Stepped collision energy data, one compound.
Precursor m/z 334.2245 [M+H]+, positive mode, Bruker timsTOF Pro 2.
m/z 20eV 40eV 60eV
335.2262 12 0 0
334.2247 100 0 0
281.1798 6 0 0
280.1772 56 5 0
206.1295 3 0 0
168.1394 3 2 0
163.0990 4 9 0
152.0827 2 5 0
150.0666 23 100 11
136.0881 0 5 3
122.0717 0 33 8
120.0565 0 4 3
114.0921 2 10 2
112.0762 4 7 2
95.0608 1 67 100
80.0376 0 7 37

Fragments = 280.1772 C13H22N5O2+, 150.0666 C7H8N3O+, 122.0717 C6H8N3+, 114.0921 C6H12NO+, 80.0376 C4H4N2+
Formula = C17H27N5O2
Smiles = CN1CCOC(CN(CC2CC2)C(=O)c2cnc(N(C)C)cn2)C1
